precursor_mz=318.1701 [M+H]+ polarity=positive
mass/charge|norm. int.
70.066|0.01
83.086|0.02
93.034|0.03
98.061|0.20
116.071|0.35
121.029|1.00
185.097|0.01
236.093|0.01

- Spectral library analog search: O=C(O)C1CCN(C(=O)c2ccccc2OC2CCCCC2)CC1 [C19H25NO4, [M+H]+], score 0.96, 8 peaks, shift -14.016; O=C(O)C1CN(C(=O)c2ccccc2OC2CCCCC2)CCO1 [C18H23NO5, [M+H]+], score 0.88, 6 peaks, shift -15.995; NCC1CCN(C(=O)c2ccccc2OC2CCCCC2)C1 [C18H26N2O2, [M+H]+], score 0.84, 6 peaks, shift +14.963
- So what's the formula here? C18H23NO4
- Formula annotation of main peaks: 121.029 C7H5O2+; 116.071 C5H10NO2+; 98.061 C5H8NO+
- What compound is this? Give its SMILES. O=C(O)C1CCN(C(=O)c2ccccc2OC2CCCCC2)C1
- Instrument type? Bruker timsTOF Pro 2
- CE: 40 eV
- Collision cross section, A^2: 176.6
